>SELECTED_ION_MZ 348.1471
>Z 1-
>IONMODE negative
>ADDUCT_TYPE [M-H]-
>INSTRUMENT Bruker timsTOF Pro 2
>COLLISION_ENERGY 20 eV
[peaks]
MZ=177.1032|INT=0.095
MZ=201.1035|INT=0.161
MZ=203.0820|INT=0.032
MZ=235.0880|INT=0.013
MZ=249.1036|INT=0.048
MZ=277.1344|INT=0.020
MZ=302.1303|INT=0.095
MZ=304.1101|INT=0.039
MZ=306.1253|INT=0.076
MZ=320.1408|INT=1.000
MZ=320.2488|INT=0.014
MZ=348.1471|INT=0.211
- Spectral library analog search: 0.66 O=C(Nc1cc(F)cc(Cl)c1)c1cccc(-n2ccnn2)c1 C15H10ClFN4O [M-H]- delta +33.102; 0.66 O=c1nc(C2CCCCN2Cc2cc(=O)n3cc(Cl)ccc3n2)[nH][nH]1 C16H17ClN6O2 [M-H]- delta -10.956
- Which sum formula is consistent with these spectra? C19H19N5O2
- Annotate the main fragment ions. 249.1036 C16H13N2O-, 203.0820 C11H11N2O2-, 177.1032 C10H13N2O-
- Notes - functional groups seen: amide; benzene ring
- Give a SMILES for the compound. CCNC(=O)c1ccc(NC(=O)c2ccccc2-n2ccnn2)c(C)c1
